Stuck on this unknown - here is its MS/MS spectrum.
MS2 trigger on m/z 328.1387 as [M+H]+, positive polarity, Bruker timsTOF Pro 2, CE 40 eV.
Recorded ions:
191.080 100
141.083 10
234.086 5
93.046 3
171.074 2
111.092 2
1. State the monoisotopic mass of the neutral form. 327.1307
2. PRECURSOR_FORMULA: C14H17F3N5O+
3. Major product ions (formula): 234.086 C9H11F3N3O+; 191.080 C8H10F3N2+
4. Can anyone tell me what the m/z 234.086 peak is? C9H11F3N3O+
5. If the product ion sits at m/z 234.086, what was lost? C5H6N2
6. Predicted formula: C14H16F3N5O
7. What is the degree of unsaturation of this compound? 8
8. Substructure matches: amide; pyrazole; trifluoromethyl
9. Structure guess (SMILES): C(NC(=O)c1cnc(C)cn1)(c1c(C)nn(C)c1C)C(F)(F)F
